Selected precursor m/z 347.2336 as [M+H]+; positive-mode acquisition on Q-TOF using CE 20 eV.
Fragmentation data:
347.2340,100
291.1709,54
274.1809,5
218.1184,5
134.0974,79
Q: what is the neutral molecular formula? C20H30N2O3. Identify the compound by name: tert-butyl 1-[2-(dimethylamino)-2-phenylacetyl]piperidine-4-carboxylate. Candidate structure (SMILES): CN(C)C(C(=O)N1CCC(C(=O)OC(C)(C)C)CC1)c1ccccc1.
